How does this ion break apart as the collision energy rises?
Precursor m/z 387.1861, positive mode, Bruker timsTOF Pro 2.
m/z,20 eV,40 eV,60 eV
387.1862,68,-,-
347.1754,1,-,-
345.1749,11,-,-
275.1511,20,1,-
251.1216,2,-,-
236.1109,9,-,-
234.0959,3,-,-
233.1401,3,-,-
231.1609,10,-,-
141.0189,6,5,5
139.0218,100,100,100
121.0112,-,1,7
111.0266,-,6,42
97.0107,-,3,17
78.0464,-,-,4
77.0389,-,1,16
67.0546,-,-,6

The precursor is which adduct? [M+H]+. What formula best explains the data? C20H26N4O2S. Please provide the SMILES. CCc1ccsc1C(=O)N1CCCC(N(Cc2cncnc2)C(C)=O)CC1.
